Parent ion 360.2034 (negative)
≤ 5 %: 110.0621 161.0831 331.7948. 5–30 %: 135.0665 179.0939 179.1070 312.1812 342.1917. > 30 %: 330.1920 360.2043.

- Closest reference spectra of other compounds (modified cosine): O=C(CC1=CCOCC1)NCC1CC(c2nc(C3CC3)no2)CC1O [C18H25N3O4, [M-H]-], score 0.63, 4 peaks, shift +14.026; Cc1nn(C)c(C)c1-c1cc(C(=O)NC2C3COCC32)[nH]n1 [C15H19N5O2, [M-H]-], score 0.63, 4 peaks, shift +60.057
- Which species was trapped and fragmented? [M-H]-
- Anyone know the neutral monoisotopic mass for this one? 361.2114
- Neutral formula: C18H27N5O3
- Can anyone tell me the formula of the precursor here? C18H26N5O3-
- Translate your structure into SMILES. CN(C)c1cc(N2CC(O)CC2CNC(=O)CC2=CCOCC2)ncn1
- Which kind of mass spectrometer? Bruker timsTOF Pro 2
- Energy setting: stepped 20/40/60 eV
- CCS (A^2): 189.2
